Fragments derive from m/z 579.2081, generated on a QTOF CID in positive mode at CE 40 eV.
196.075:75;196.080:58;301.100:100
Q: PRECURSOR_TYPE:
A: [2M+Na]+
Q: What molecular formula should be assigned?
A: C14H18N2O2S
Q: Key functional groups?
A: amide, furan, thiazole
Q: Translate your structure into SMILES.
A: Cc1occ(C)c1C(=O)NC(CC)c1nc(C)cs1
